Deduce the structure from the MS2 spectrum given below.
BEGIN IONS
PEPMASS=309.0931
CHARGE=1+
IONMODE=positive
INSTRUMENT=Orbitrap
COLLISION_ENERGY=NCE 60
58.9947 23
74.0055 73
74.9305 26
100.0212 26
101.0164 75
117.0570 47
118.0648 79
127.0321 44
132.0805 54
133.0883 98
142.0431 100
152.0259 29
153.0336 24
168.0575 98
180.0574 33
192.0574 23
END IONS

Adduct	[M+H]+
Formula	C14H17ClN4S
Name	1-(5-chloro-2-methylphenyl)-4-(3-methyl-1,2,4-thiadiazol-5-yl)piperazine
Smiles	Cc1nsc(N2CCN(c3cc(Cl)ccc3C)CC2)n1
